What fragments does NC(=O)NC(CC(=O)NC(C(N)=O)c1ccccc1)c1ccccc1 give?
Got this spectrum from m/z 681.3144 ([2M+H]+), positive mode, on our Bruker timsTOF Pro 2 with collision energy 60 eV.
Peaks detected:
106.0653/83|131.0487/23|132.0428/11|134.0619/100|149.0704/44|
191.0840/19
Collision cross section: 258.5
